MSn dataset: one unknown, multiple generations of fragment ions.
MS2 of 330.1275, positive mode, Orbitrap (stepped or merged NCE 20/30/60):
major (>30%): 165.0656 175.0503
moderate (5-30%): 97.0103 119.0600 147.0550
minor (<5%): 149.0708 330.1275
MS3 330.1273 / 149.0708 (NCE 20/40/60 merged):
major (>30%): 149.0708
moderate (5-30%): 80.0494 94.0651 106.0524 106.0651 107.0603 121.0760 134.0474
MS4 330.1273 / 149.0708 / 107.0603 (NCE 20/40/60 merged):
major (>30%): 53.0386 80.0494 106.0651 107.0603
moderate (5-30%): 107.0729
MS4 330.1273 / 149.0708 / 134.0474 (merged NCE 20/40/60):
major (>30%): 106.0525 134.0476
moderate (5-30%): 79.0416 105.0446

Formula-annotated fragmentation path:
C17H20N3O2S+, minus C9H11NOS gives C8H9N2O+, minus C2H2O gives C6H7N2+
C17H20N3O2S+, minus C9H11NOS gives C8H9N2O+, minus CH3 gives C7H6N2O+
Adduct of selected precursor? [M+H]+. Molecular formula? C17H19N3O2S. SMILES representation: CC(CNC(=O)c1ccc2[nH]c(=O)n(C)c2c1)Cc1cccs1.
